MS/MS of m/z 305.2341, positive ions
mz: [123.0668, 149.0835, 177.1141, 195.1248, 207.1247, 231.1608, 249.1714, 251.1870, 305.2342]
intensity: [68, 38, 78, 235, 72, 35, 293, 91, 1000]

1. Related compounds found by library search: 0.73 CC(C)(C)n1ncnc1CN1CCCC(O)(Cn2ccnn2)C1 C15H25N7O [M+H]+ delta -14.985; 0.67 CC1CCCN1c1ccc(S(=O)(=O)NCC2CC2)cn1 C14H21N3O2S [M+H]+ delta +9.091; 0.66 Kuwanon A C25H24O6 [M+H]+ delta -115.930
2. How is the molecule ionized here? [M+H]+
3. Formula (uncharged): C17H28N4O
4. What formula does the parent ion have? C17H29N4O+
5. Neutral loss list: C4H8 (butene) to 249.1714
6. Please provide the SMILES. C1CC(OC(C)(C)C)CCN1c1cc(NCC2CC2)ncn1
7. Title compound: 6-[4-(tert-butoxy)piperidin-1-yl]-N-(cyclopropylmethyl)pyrimidin-4-amine
8. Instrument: Bruker timsTOF Pro 2
9. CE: 20/40/60 eV combined
10. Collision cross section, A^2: 184.9
